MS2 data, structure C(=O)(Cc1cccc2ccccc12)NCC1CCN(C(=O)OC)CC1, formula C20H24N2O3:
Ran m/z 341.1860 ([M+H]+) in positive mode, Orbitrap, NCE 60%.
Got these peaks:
156.102,23 C8H14NO2+|153.070,4 C12H9+|141.102,13 C7H13N2O+|141.070,100 C11H9+|98.096,9 C6H12N+|81.070,2 C6H9+
